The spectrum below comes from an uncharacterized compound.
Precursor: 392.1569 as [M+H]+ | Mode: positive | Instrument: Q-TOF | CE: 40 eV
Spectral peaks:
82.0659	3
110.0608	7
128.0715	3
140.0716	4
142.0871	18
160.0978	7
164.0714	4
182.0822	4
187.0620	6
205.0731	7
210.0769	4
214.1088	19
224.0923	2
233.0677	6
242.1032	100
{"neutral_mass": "391.1492", "precursor_ion": "C17H22N5O6+", "fragments": "242.1032 C12H12N5O+, 205.0731 C9H9N4O2+, 160.0978 C7H14NO3+, 142.0871 C7H12NO2+, 110.0608 C6H8NO+", "formula": "C17H21N5O6", "smiles": "COC(=O)C1CC(O)CN(C(=O)CCC(=O)Nc2ccc3[nH]c(=O)[nH]c3n2)C1"}
